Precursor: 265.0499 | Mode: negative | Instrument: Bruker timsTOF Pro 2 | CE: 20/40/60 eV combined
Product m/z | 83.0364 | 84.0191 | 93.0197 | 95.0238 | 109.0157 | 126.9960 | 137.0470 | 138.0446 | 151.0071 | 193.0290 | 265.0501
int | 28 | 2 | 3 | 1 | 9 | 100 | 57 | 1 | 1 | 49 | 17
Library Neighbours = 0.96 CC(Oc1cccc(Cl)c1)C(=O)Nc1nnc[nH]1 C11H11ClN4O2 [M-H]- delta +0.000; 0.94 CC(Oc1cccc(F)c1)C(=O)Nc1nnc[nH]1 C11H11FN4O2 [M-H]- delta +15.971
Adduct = [M-H]-
Formula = C11H11ClN4O2
Fragments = 137.0470 C5H5N4O-; 126.9960 C6H4ClO-; 109.0157 C3HN4O-; 93.0197 C3HN4-; 83.0364 C2H3N4-
Smiles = CC(Oc1ccccc1Cl)C(=O)Nc1nnc[nH]1
